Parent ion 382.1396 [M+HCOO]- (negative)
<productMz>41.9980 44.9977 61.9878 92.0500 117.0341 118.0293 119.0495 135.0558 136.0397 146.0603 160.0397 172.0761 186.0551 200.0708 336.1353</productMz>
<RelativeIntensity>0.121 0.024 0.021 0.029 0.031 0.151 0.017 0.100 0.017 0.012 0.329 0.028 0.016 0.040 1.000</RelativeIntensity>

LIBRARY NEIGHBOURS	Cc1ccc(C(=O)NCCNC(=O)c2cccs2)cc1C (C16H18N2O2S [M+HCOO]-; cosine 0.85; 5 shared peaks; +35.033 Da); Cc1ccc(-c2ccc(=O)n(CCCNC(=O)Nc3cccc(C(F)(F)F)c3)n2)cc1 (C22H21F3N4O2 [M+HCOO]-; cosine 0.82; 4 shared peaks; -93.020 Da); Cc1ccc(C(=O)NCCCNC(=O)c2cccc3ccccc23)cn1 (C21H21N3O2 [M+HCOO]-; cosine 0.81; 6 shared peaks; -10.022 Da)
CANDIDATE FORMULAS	C13H24ClN3O5 (+2.8 ppm), C19H19N3O3 (-3.7 ppm), C7H16F5N9O (+4.7 ppm); 26 CHNOPSFCl formulas within 5 ppm
FORMULA	C19H19N3O3
FRAGMENTS	336.1353 C19H18N3O3-, 160.0397 C9H6NO2-, 135.0558 C7H7N2O-, 118.0293 C7H4NO-, 41.9980 CNO-
SMILES	C(CCNc1cc(=O)oc2ccccc12)NC(=O)c1ccc(C)nc1
INSTRUMENT	Orbitrap ID-X
COLLISION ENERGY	NCE 15/20/60 merged
